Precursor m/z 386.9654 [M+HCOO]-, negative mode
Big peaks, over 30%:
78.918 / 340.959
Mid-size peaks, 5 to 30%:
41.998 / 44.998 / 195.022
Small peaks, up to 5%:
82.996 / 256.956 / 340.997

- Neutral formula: C12H11BrN2O3S
- For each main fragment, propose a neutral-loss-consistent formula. 340.959 C12H10BrN2O3S-, 256.956 C8H6BrN2O3-, 195.022 C8H7N2O2S-, 78.918 Br-, 41.998 CNO-
- Which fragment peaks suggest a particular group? 78.918 = bromide, 41.998 = cyanate
- Translate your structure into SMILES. O=C(NCCNC(=O)c1cccs1)c1ccc(Br)o1
- Which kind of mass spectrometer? Orbitrap ID-X
- Which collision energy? merged NCE 15/20/60
